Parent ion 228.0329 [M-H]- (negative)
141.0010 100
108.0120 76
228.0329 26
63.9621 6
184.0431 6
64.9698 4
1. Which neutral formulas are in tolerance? C7H13F2NOS2 (-2.1 ppm), C9H11NO4S (-3.1 ppm), C7H5F2N5O2 (-4.2 ppm); 7 CHNOPSFCl formulas within 5 ppm
2. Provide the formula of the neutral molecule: C9H11NO4S
3. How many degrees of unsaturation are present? 5
4. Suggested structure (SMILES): CN(C)S(=O)(=O)c1cccc(C(=O)O)c1
5. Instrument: Orbitrap ID-X
6. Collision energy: NCE 20%
